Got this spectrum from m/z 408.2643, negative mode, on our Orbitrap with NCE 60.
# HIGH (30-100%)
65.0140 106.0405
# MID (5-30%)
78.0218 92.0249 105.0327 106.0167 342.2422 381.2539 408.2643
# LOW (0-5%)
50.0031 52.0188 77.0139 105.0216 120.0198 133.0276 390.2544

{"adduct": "[M-H]-", "formula": "C25H35N3O2", "rdbe": "10", "smiles": "c1c(C#N)cnn1CC(=O)C1CCC2C3CCC4CC(C)(O)CCC4C3CCC12C", "name": "Zuranolone"}
